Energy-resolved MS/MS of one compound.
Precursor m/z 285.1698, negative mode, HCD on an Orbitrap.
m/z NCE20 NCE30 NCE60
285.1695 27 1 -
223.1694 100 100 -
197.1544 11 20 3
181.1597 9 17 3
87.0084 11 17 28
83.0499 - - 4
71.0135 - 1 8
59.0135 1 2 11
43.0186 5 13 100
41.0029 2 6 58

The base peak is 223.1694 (C14H23O2-) when the collision energy is low and 43.0186 (C2H3O-) when it is high.
1. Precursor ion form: [M-H]-
2. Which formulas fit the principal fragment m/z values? 223.1694 C14H23O2-; 197.1544 C12H21O2-; 181.1597 C12H21O-; 87.0084 C3H3O3-; 59.0135 C2H3O2-; 43.0186 C2H3O-; 41.0029 C2HO-
3. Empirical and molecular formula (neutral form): C15H26O5
4. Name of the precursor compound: 2-dec-4-enyl-3-hydroxypentanedioic acid
5. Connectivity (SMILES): CCCCCC=CCCCC(C(=O)O)C(O)CC(=O)O
